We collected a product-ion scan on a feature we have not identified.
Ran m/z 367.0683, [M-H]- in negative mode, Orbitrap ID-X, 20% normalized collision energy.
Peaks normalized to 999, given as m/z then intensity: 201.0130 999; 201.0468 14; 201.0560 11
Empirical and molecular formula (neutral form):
C15H14F2N4O3S
Structure, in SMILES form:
CN1c2ccc(F)cc2N(CCNC(=O)c2ccncc2F)S1(=O)=O
